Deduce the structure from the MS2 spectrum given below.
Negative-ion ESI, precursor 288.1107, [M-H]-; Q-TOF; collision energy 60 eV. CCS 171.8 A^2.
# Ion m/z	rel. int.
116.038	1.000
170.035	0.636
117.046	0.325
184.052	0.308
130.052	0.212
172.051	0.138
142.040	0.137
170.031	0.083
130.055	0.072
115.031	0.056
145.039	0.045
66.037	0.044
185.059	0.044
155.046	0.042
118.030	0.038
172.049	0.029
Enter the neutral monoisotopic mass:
289.1175
Any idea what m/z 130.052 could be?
C5H8NO3-
Which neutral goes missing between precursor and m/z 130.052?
C8H6N4
Formula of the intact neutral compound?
C13H15N5O3
double_bond_equivalents:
9
Substance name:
2-{N-propyl-1-[4-(1H-1,2,3,4-tetrazol-1-yl)phenyl]formamido}acetic acid
What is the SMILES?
CCCN(CC(=O)O)C(=O)c1ccc(-n2cnnn2)cc1
